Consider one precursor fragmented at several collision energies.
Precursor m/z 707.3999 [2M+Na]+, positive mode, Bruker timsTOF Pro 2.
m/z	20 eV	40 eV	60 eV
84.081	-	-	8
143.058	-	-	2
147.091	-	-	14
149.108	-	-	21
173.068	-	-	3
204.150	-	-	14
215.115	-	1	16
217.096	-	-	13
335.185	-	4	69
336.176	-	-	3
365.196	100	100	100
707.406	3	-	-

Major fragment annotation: 365.196 C19H26N4NaO2+, 335.185 C18H24N4NaO+, 215.115 C11H16N2NaO+, 204.150 C12H18N3+, 149.108 C9H13N2+, 147.091 C9H11N2+
Q: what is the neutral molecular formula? C19H26N4O2
Identify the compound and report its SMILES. CCN(C(=O)c1ccn(C)c1C)C1CN(C(=O)c2ccn(C)c2C)C1
